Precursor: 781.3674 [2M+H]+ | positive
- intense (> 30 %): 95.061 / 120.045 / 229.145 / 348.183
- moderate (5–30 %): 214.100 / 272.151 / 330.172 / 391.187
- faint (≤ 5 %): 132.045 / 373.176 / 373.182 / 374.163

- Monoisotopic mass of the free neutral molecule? 390.1804
- Formula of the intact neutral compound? C21H22N6O2
- Identify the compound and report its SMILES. O=C(N)N1CCc2ccc(NC(=O)c3ccc(NCc4nccn4C)cc3)cc21
- Instrument: Bruker timsTOF Pro 2
- Collision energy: 60 eV
- CCS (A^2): 276.5
